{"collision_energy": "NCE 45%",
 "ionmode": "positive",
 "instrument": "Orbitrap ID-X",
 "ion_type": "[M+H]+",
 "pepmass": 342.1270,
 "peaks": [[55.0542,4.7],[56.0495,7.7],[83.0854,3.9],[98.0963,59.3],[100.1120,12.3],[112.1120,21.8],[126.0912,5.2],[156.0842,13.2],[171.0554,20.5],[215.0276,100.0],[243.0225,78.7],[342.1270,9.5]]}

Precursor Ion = C18H20N3O2S+
Formula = C18H19N3O2S
Rdbe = 11
Smiles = CC1CCN(C(=O)CSc2ncnc3c2oc2ccccc23)CC1
